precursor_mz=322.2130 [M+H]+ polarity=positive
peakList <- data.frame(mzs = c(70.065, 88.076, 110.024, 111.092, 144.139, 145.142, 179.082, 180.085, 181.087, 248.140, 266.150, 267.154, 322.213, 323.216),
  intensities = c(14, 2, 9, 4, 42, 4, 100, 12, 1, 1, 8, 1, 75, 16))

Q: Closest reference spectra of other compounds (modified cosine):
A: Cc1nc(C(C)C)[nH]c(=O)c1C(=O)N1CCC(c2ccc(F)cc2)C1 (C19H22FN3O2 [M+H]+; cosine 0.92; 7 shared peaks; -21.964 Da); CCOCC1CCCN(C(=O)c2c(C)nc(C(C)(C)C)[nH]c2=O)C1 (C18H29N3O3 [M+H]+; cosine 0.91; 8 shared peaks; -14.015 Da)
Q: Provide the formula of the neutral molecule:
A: C17H27N3O3
Q: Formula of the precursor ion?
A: C17H28N3O3+
Q: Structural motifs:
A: amide, pyrrolidine, pyrimidine
Q: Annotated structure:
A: Cc1nc(C(C)C)[nH]c(=O)c1C(=O)N1CCC(OCC(C)C)C1
Q: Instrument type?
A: Bruker timsTOF Pro 2
Q: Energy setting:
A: stepped 20/40/60 eV
Q: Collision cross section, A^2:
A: 182.5
